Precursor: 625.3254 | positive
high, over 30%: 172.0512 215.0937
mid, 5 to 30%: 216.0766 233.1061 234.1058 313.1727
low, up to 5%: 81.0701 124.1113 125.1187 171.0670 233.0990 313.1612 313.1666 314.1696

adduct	[2M+H]+
neutral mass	312.1586
formula	C17H20N4O2
fragments	313.1666 C17H21N4O2+; 216.0766 C11H10N3O2+; 215.0937 C11H11N4O+; 172.0512 C9H6N3O+; 171.0670 C9H7N4+; 124.1113 C8H14N+; 81.0701 C6H9+
groups	amide; benzene ring; morpholine
name	4-(2-phenyl-2H-1,2,3-triazole-4-carbonyl)-octahydro-2H-1,4-benzoxazine
smiles	O=C(c1cnn(-c2ccccc2)n1)N1CCOC2CCCCC21
instrument	Bruker timsTOF Pro 2
collision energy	60 eV
ccs	246.7
